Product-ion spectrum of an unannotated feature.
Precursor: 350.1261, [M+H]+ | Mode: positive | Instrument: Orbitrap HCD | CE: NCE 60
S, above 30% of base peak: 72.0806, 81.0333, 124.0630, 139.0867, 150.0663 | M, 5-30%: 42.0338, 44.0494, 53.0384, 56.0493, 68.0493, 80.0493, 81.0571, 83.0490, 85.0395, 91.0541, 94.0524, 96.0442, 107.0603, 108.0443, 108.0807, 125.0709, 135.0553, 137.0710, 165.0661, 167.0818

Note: [M+H]+ assumed; M = 350.1261 - 1.0073 = 349.1188 Da.
Taking C17H20ClN3O3 from the 38 candidates at 5 ppm (-1.4 ppm error, RDBE 9).
Main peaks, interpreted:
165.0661 C8H9N2O2+, loss of C9H12ClNO
150.0663 C7H8N3O+, loss of C10H13ClO2
139.0867 C7H11N2O+, loss of C10H10ClNO2
137.0710 C7H9N2O+, loss of C10H12ClNO2
94.0524 C5H6N2+, loss of C12H15ClNO3
81.0333 C5H5O+, loss of C12H16ClN3O2
72.0806 C4H10N+, loss of C13H11ClN2O3
Answer: C17H20ClN3O3, Cc1nnc(C23COCC2CN(CCOc2ccc(Cl)cc2)C3)o1
